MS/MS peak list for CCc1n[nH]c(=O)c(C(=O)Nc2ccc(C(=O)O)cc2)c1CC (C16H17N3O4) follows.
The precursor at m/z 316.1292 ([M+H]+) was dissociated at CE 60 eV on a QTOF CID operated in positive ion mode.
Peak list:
| m/z | rel. int. | ion |
|---|---|---|
| 77.039 | 100 | C6H5+ |
| 79.055 | 29 | C6H7+ |
| 80.050 | 50 |  |
| 81.034 | 29 |  |
| 92.050 | 95 | C6H6N+ |
| 95.061 | 55 | C5H7N2+ |
| 109.029 | 32 |  |
| 120.045 | 70 | C7H6NO+ |
CCS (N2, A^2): 176.0
